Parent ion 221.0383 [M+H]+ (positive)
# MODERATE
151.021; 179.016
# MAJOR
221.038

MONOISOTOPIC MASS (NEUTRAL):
220.0306
Candidate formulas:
C10H5F5 (-0.5 ppm), C8H2F2N6 (+0.6 ppm), C6H11ClF2O4 (-1.7 ppm), C10H8N2O2S (+1.7 ppm), C5H3F3N6O (-4.6 ppm); 11 CHNOPSFCl formulas within 5 ppm
Proposed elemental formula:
C10H8N2O2S
Compound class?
Phenols / 1-hydroxy-2-unsubstituted benzenoids
Q: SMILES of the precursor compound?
NC1=NC(=O)C(=Cc2ccc(O)cc2)S1
MS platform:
Orbitrap ID-X
Which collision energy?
NCE 20%
